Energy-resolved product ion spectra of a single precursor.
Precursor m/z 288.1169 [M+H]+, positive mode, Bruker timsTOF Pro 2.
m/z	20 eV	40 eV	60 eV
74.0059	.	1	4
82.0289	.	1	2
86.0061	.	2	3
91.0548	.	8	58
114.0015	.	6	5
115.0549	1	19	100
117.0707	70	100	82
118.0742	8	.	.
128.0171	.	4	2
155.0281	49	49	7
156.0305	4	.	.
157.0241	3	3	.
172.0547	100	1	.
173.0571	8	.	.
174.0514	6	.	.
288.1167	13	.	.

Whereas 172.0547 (C6H10N3OS+) is the most intense fragment under gentle conditions, 115.0549 (C9H7+) prevails under harsh ones.
Question: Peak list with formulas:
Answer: 172.0547 C6H10N3OS+; 155.0281 C6H7N2OS+; 117.0707 C9H9+; 115.0549 C9H7+; 91.0548 C7H7+
Question: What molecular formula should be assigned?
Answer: C15H17N3OS
Question: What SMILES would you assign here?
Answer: CNc1snc(C)c1C(=O)NC1CCc2ccccc21
